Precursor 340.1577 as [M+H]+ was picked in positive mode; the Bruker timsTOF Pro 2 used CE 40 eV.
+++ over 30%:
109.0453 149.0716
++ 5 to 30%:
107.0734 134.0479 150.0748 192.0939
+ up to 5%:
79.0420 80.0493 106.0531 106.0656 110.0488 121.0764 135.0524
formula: C18H18FN5O
smiles: CC(NC(=O)Nc1ccnn1Cc1ccccc1F)c1ccncc1
name: 3-{1-[(2-fluorophenyl)methyl]-1H-pyrazol-5-yl}-1-[1-(pyridin-4-yl)ethyl]urea
